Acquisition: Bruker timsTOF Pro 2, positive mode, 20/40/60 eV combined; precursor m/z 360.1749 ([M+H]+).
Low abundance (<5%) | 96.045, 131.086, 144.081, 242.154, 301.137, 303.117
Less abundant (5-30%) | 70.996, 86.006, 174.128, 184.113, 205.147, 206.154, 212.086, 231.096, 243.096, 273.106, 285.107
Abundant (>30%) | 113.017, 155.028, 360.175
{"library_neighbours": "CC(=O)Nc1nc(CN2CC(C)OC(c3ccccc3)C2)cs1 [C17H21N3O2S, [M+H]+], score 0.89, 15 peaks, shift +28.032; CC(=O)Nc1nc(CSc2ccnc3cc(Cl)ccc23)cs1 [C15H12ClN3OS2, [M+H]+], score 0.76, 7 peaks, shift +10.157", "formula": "C19H25N3O2S", "precursor_ion": "C19H26N3O2S+", "smiles": "CC(=O)Nc1nc(CN2CC(c3cc(C)ccc3C)OCC2C)cs1"}
